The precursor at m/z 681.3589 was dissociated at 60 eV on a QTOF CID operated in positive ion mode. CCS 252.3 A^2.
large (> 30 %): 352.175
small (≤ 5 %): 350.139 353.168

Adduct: [2M+Na]+
Formula: C17H23N5O2
